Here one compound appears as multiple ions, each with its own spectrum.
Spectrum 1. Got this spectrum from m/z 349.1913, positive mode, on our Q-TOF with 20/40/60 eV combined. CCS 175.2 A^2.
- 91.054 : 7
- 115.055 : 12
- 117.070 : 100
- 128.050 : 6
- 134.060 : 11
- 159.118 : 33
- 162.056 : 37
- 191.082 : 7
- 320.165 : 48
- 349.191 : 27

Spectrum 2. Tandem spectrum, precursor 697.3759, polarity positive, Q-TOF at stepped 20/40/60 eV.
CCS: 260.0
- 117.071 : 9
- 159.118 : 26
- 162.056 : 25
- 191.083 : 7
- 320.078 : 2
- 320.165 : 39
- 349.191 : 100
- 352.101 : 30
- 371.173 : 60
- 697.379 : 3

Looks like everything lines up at 348.1840 from 349.1913 as [M+H]+; 348.1843 from 697.3759 as [2M+H]+ neutral.
Formula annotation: C22H24N2O2
Fragment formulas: from the [M+H]+ precursor, 320.165 C21H22NO2+; 162.056 C9H8NO2+; 159.118 C12H15+; 117.070 C9H9+; 115.055 C9H7+
Putative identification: N-[(1-methyl-1,2,3,4-tetrahydronaphthalen-1-yl)methyl]-1-oxo-1,2,3,4-tetrahydroisoquinoline-4-carboxamide
Predicted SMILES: CC1(CNC(=O)C2CNC(=O)c3ccccc32)CCCc2ccccc21
